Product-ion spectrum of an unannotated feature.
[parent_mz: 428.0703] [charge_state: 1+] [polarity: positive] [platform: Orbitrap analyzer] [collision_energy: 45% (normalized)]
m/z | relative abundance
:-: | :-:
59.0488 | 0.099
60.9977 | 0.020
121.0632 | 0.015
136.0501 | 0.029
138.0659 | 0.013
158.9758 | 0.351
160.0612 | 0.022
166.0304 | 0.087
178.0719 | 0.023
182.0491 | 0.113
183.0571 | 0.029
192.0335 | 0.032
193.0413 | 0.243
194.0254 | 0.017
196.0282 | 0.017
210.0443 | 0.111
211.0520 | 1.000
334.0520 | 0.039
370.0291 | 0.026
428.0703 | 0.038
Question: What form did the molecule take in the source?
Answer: [M+H]+
Question: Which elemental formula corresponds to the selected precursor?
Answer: C17H20Cl2N5O2S+
Question: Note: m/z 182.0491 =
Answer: C6H8N5S+
Question: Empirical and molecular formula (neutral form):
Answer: C17H19Cl2N5O2S
Question: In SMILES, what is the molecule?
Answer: COCCn1c(SCc2ccc(Cl)cc2Cl)nnc1-c1cn(C)nc1OC
